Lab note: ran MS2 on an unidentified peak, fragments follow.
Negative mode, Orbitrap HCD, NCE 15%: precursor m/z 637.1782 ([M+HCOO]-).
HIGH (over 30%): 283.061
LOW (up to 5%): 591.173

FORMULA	C28H32O14
NAME	Linarin
SMILES	COc1ccc(-c2cc(=O)c3c(O)cc(OC4OC(COC5OC(C)C(O)C(O)C5O)C(O)C(O)C4O)cc3o2)cc1
REPORTED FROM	Buddleja officinalis, Cirsium japonicum, among others
